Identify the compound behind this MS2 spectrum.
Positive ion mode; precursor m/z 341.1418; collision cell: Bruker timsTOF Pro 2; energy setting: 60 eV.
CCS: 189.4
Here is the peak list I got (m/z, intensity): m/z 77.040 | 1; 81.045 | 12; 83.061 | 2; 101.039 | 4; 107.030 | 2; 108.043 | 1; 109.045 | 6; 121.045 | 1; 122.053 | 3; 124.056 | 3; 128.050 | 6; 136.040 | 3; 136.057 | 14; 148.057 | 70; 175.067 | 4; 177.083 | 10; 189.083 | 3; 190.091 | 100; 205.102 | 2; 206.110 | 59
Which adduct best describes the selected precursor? [M+H]+. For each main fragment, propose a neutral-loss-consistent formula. 206.110 C11H13FN3+; 190.091 C11H11FN2+; 136.057 C8H7FN+. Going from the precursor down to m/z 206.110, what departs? C7H5NO2. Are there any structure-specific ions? 109.045 = fluorobenzyl. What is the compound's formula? C18H17FN4O2. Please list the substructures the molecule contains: amide, benzene ring, pyridine, imidazole, aryl fluoride. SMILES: Cc1ccc(C(=O)NCc2ccc(-n3ccnc3C)c(F)c2)c(=O)[nH]1.
